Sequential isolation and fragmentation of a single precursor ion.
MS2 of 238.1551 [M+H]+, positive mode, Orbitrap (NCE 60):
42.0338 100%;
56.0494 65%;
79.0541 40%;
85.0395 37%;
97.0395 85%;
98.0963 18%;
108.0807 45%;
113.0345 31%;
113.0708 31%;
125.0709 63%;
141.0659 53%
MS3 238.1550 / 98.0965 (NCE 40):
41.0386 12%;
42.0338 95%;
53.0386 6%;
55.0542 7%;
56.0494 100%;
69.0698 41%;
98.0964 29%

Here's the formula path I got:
C12H20N3O2+, minus C6H8N2O2 gives C6H12N+
Formula	C12H19N3O2
Smiles	CCn1cc2c(n1)C(O)CC1(CCNCC1)O2
